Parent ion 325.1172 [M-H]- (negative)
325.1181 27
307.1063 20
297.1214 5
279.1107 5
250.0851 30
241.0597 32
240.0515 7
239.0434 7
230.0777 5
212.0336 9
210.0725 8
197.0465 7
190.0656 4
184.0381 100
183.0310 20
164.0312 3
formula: C16H17F3N2O2
fragments: 307.1063 C16H14F3N2O-, 241.0597 C11H8F3N2O-, 212.0336 C10H5F3NO-, 184.0381 C9H5F3N-, 183.0310 C9H4F3N-
neutral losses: H2O (water) to 307.1063
groups: amide; alcohol; benzene ring; indole; trifluoromethyl
smiles: c1(C(=O)N(C)C2CCCC2O)cc2ccc(C(F)(F)F)cc2[nH]1
instrument: Bruker timsTOF Pro 2
collision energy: 40 eV
ccs: 173.2
